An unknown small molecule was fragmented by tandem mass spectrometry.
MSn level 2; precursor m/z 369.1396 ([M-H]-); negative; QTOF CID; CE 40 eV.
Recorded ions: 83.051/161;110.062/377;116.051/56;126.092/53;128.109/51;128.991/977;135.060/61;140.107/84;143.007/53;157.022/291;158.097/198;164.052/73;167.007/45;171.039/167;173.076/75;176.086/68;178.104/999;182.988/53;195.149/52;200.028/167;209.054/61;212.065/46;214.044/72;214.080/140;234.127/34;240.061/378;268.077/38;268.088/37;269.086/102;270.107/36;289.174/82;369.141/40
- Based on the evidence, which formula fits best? C18H24ClFN2O3
- What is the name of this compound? 5-{[(3-chloro-4-fluorophenyl)methyl](2-methylpropyl)carbamoyl}piperidine-2-carboxylic acid
- Candidate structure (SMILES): CC(C)CN(Cc1ccc(F)c(Cl)c1)C(=O)C1CCC(C(=O)O)NC1
